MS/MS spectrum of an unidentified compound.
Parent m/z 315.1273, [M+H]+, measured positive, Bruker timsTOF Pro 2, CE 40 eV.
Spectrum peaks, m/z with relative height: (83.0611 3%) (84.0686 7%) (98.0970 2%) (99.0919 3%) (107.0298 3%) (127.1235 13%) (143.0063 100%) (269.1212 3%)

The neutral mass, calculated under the [M+H]+ assumption, is 315.1273 - 1.0073 = 314.1200 Da.
44 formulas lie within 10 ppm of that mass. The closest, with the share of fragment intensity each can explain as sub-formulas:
C15H20ClFN2O2 +0.9 ppm, 100%
C14H20FN2O3P +1.5 ppm, 100%
C8H22N6O3S2 +1.7 ppm, 100%
C13H16F2N4O3 +3.1 ppm, 100%
C13H19FN4O2S -4.0 ppm, 100%
On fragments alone C15H20ClFN2O2 and C8H22N6O3S2 are a draw. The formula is C15H20ClFN2O2 (+0.9 ppm, RDBE 6).
Top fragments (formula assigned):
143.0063 C7H5ClF+, loss of C8H16N2O2
127.1235 C7H15N2+, loss of C8H6ClFO2
107.0298 C7H4F+, loss of C8H17ClN2O2
84.0686 C4H8N2+, loss of C11H13ClFO2
ID: CCC(C(=O)O)N1CCN(Cc2ccc(F)cc2Cl)CC1  FORMULA: C15H20ClFN2O2
